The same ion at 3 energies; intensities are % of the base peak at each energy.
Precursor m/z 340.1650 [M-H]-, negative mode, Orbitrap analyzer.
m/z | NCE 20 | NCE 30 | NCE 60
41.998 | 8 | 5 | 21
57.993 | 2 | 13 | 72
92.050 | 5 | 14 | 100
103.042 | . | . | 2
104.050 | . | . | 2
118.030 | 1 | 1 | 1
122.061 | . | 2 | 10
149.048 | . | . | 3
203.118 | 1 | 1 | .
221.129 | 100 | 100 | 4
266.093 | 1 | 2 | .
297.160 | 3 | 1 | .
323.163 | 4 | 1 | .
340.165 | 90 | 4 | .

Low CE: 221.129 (C12H17N2O2-) most intense. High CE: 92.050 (C6H6N-) most intense.
{"fragments": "221.129 C12H17N2O2-; 92.050 C6H6N-; 57.993 CNO2-; 41.998 CNO-", "formula": "C19H23N3O3", "class": "Benzene and substituted derivatives / N-phenylureas", "smiles": "CCCCN(Cc1ccc(C(=O)NO)cc1)C(=O)Nc1ccccc1", "name": "Nexturastat A"}
